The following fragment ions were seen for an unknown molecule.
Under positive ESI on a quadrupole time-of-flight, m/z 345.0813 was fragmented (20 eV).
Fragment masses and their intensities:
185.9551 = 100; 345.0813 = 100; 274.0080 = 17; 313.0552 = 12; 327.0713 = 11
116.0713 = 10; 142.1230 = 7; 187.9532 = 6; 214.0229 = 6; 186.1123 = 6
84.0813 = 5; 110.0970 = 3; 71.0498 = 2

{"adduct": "[M+H]+", "neutral_mass": "344.0736", "precursor_ion": "C14H22BrN2O3+", "fragments": "327.0713 C14H20BrN2O2+; 313.0552 C13H18BrN2O2+; 274.0080 C10H13BrNO3+; 185.9551 C6H5BrNO+; 116.0713 C5H10NO2+", "neutral_losses": "H2O (water) to 327.0713, CH4O (methanol) to 313.0552", "formula": "C14H21BrN2O3", "rdbe": "5", "groups": "amide; methoxy; morpholine; aryl bromide", "smiles": "COCC1CN(C(=O)c2cc(Br)cn2C)CC(C)(C)O1", "name": "4-(4-bromo-1-methyl-1H-pyrrole-2-carbonyl)-6-(methoxymethyl)-2,2-dimethylmorpholine"}
